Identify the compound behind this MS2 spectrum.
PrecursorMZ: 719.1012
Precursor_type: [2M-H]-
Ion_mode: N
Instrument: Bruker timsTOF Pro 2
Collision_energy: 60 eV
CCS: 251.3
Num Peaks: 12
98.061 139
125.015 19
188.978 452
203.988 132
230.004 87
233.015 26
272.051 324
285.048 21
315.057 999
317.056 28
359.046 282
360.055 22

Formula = C14H17ClN2O5S
Smiles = Cc1c(Cl)cc(C(=O)O)cc1S(=O)(=O)N1CCCC(C(N)=O)C1
Name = 3-[(3-carbamoylpiperidin-1-yl)sulfonyl]-5-chloro-4-methylbenzoic acid
